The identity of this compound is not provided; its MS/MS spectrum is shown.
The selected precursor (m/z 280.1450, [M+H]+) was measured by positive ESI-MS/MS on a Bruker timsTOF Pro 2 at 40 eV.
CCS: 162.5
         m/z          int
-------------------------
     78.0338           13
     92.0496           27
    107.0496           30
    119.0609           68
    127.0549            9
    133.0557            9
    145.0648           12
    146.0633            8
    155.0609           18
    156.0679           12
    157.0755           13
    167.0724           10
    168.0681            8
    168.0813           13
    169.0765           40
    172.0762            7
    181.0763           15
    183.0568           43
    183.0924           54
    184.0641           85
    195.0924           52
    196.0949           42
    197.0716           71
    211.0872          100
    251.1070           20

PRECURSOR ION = C17H18N3O+
FORMULA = C17H17N3O
RDBE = 11
GROUPS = nitrile, benzene ring
SMILES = c1nccnc1C(C)=Cc1cccc(OCCCC#N)c1
